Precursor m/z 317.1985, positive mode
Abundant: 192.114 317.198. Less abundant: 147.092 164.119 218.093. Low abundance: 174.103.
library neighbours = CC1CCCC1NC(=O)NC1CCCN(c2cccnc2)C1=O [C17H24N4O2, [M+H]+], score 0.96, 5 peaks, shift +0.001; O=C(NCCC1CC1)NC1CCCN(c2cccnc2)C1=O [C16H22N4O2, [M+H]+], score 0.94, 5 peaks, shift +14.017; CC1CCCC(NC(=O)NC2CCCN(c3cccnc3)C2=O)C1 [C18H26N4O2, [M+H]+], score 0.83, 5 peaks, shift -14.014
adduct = [M+H-CH3OH]+
formula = C18H28N4O3
precursor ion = C17H25N4O2+
fragments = 192.114 C10H14N3O+; 174.103 C10H12N3+; 164.119 C9H14N3+; 147.092 C9H11N2+
smiles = COC1CC(CO)N(CCC(=O)N2CCN(c3ccccn3)CC2)C1
name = 3-[(2S,4R)-2-(hydroxymethyl)-4-methoxypyrrolidin-1-yl]-1-[4-(pyridin-2-yl)piperazin-1-yl]propan-1-one
instrument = Bruker timsTOF Pro 2
collision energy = 20 eV
ccs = 181.9
